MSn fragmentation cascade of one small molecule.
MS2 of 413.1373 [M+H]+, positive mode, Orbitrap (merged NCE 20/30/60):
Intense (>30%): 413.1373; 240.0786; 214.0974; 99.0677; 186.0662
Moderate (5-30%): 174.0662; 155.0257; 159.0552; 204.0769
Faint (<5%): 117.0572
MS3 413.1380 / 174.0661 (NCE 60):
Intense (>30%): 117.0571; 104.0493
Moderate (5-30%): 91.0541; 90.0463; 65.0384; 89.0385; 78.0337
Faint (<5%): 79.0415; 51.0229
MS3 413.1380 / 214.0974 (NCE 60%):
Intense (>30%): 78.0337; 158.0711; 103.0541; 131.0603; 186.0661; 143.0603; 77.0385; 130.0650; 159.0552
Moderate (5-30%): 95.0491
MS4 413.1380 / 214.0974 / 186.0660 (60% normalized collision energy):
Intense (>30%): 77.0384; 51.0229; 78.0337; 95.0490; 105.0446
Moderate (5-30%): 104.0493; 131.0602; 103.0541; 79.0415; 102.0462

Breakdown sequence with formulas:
C21H22ClN4O3+, minus C12H14ClNO2 gives C9H8N3O+
C21H22ClN4O3+, minus C9H10ClNO2 gives C12H12N3O+, minus C2H4 gives C10H8N3O+
formula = C21H21ClN4O3
smiles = Cc1cc(OCC(=O)NCCCn2nc(-c3ccncc3)ccc2=O)ccc1Cl
